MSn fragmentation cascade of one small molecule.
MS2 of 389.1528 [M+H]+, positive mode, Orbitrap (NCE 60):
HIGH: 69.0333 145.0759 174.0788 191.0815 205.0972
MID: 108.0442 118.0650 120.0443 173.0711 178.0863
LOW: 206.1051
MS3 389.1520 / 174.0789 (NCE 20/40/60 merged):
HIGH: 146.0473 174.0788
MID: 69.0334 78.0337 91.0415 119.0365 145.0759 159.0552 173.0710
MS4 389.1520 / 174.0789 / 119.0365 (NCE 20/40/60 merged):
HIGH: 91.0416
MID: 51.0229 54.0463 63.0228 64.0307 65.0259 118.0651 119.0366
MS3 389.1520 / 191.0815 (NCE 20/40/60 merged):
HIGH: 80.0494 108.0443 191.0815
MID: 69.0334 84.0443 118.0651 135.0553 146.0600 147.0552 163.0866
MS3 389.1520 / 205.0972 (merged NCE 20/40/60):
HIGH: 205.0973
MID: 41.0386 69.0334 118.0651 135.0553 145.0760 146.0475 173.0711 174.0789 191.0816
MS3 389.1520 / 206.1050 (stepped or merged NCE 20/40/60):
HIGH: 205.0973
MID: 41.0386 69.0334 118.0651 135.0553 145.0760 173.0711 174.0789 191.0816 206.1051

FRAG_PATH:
C20H25N2O4S+, minus C10H15O3S gives C10H10N2O+, minus C3H5N gives C7H5NO+
C20H25N2O4S+, minus C10H14O2S gives C10H11N2O2+
C20H25N2O4S+, minus C9H12O2S gives C11H13N2O2+
C20H25N2O4S+, minus C9H11O2S gives C11H14N2O2+
What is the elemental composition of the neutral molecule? C20H24N2O4S. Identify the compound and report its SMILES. c1(OC)ccc(NS(=O)(=O)c2c(C)cc(C)cc2C)cc1N1CCCC1=O.
